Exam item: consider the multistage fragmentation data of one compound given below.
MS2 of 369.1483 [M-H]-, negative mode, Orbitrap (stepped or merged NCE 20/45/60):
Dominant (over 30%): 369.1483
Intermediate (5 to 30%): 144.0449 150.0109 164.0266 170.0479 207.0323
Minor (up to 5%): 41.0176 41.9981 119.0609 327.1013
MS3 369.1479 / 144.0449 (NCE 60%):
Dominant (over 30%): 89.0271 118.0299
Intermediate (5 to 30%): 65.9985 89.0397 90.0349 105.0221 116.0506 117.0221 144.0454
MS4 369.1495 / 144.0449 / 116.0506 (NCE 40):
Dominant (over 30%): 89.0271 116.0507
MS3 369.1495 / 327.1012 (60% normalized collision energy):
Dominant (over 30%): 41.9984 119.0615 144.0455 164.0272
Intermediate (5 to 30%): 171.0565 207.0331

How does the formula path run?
C20H22ClN4O-, minus C3H6 gives C17H16ClN4O-
Question: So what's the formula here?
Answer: C20H23ClN4O
Question: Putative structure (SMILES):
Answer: CC(C)n1cc2c(n1)C(NC(=O)Cc1c[nH]c3cccc(Cl)c13)CCC2
